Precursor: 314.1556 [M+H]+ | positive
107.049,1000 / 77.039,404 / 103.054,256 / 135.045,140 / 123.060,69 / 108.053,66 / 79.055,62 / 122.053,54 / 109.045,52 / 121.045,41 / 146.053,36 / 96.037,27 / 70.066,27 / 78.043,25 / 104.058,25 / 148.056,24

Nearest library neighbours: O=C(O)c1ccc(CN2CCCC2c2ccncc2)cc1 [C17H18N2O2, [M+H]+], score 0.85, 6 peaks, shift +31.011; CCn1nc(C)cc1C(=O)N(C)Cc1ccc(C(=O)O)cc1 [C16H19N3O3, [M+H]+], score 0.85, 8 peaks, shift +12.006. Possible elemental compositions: C19H20FNO2 (+1.6 ppm), C12H25F2N3S2 (+8.1 ppm), C14H18F3N5 (-9.9 ppm); 29 CHNOPSFCl formulas within 10 ppm. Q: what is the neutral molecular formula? C19H20FNO2. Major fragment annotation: 135.045 C8H7O2+, 123.060 C8H8F+, 122.053 C8H7F+, 109.045 C7H6F+, 107.049 C7H7O+, 103.054 C8H7+, 79.055 C6H7+, 77.039 C6H5+. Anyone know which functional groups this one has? carboxylic acid, tertiary amine, benzene ring, aryl fluoride. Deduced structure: O=C(O)c1ccc(CN(CCc2ccc(F)cc2)C2CC2)cc1. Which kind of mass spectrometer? Bruker timsTOF Pro 2. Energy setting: 60 eV. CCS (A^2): 172.5.
